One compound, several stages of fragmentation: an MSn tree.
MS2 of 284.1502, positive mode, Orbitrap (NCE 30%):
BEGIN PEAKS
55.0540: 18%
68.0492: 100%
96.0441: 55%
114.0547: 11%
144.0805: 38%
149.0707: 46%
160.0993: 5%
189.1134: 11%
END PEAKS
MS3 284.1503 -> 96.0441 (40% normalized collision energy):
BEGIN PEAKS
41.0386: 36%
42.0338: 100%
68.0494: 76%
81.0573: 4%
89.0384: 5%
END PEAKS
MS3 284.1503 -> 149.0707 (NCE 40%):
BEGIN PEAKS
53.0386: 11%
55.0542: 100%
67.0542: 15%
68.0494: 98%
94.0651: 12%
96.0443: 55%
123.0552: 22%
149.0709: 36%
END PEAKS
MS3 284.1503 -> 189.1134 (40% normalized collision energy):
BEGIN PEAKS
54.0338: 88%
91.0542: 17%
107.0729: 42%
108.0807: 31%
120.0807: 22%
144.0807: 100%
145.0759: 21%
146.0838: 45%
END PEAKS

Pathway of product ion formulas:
C15H18N5O+ -(C10H12N4)-> C5H6NO+
C15H18N5O+ -(C5H5NO)-> C10H13N4+
ADDUCT: [M+H]+
FORMULA: C15H17N5O
SMILES: n1c(Cn2cc(CN(C)c3ccccc3)nn2)coc1C
